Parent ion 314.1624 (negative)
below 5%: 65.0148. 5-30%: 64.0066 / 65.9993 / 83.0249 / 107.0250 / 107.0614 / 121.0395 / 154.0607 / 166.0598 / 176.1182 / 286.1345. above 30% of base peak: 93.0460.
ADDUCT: [M-H]-
FORMULA: C16H21N5O2
FRAGMENTS: 154.0607 C6H8N3O2-, 93.0460 C5H5N2-, 64.0066 C3N2-
SMILES: CCn1c(=O)cc(N2CCC(CNc3ccccn3)C2)[nH]c1=O
NAME: 3-ethyl-6-(3-{[(pyridin-2-yl)amino]methyl}pyrrolidin-1-yl)-1,2,3,4-tetrahydropyrimidine-2,4-dione
INSTRUMENT: Bruker timsTOF Pro 2
COLLISION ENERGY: 60 eV
CCS: 176.5
